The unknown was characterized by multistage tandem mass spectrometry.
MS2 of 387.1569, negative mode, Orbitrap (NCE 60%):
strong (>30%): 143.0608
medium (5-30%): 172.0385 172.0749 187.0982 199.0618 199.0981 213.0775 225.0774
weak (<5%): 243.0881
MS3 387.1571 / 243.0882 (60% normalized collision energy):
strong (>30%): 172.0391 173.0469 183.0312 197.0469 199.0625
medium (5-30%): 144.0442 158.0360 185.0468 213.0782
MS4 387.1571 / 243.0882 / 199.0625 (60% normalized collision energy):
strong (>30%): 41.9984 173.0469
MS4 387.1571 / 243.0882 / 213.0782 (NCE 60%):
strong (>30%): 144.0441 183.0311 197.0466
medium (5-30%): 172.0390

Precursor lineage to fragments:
C21H19N6O2-, minus C9H8N2 gives C12H11N4O2-, minus C2H4O gives C10H7N4O-
C21H19N6O2-, minus C9H8N2 gives C12H11N4O2-, minus CH2O gives C11H9N4O-
Ion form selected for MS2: [M-H]-
What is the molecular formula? C21H20N6O2
Connectivity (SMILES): O=C(Nc1ccc2nc(N3CCOCC3)[nH]c2c1)c1cn[nH]c1-c1ccccc1
What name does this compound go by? N-[2-(morpholin-4-yl)-1H-1,3-benzodiazol-5-yl]-3-phenyl-1H-pyrazole-4-carboxamide
